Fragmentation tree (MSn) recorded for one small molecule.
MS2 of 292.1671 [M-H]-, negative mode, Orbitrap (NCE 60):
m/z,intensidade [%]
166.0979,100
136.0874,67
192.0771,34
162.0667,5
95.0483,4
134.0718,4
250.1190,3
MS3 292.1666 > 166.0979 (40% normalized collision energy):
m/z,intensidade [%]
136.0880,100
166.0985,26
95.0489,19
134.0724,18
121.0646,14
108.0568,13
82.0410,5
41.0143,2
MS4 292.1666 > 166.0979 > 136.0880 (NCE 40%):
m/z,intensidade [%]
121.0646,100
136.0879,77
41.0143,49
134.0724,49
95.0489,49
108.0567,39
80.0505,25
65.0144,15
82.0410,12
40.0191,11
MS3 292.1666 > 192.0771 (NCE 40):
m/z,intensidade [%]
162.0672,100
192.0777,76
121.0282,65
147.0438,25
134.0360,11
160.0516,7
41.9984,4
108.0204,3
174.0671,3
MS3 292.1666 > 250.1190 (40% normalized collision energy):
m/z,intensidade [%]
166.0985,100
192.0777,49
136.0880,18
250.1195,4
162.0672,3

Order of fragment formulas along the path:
C15H22N3O3- -(C7H10O2)-> C8H12N3O- -(CH2O)-> C7H10N3-
C15H22N3O3- -(C6H12O)-> C9H10N3O2-
C15H22N3O3- -(C3H6)-> C12H16N3O3-
- So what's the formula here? C15H23N3O3
- Proposed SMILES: CC1CC(C)C(C(=O)Nc2cc(C3CCCOC3)[nH]n2)O1
